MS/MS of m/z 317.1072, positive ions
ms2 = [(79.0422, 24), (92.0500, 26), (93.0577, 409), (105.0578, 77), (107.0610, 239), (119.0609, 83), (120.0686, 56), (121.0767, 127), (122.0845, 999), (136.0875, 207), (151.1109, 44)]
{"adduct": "[M+H]+", "neutral_mass": "316.0994", "candidate_formulas": "C15H16N4O2S (+1.7 ppm), C12H23ClFO4P (-2.3 ppm), C9H16ClF3N6O (-8.5 ppm); 61 CHNOPSFCl formulas within 10 ppm", "formula": "C15H16N4O2S", "fragments": "136.0875 C7H10N3+, 122.0845 C7H10N2+, 107.0610 C6H7N2+", "groups": "nitrile, sulfonamide, benzene ring, pyridine", "smiles": "CN(C)c1ncccc1N(C)S(=O)(=O)c1ccc(C#N)cc1", "name": "4-cyano-N-[2-(dimethylamino)pyridin-3-yl]-N-methylbenzene-1-sulfonamide", "instrument": "Bruker timsTOF Pro 2", "collision_energy": "40 eV", "ccs": "172.5"}
